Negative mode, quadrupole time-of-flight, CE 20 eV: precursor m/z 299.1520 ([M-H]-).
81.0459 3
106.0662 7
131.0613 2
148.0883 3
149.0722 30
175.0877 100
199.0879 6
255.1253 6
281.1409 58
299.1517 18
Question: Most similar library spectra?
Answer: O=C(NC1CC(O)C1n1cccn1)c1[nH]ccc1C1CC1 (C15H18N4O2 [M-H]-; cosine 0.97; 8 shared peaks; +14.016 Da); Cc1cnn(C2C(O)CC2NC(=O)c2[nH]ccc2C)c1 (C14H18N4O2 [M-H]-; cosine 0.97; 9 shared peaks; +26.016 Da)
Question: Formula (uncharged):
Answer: C16H20N4O2
Question: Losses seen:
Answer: H2O (water) to 281.1409
Question: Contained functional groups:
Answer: amide; alcohol; pyrazole
Question: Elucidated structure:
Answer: Cc1cnn(C2C(O)CC2NC(=O)c2[nH]ccc2C2CC2)c1
